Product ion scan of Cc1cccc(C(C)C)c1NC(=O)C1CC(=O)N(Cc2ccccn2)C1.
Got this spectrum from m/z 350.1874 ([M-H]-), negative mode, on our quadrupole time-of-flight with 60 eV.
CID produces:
{"ms2": [[92.0507,7,"C6H6N-"],[105.0450,4,"C6H5N2-"],[117.0458,6,"C7H5N2-"],[118.0670,3,"C8H8N-"],[133.0411,7,"C7H5N2O-"],[148.1100,5],[149.0958,5],[156.0830,6,"C11H10N-"],[158.0954,6],[174.0915,20,"C11H12NO-"],[182.1101,3],[184.1131,100,"C13H14N-"],[184.1188,15],[196.1115,3],[197.0849,3,"C13H11NO-"],[198.1294,34,"C14H16N-"],[202.1231,36,"C13H16NO-"],[212.1097,11,"C14H14NO-"],[230.1187,3,"C14H16NO2-"]]}
